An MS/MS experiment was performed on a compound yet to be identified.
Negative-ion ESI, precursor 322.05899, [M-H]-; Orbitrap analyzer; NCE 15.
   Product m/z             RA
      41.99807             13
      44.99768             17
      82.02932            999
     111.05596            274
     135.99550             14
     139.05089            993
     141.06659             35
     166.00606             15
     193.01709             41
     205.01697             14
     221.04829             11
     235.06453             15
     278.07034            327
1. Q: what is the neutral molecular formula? C14H14ClN3O4
2. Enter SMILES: CN1N=C(C(=O)NC(C(=O)O)c2ccc(Cl)cc2)CCC1=O
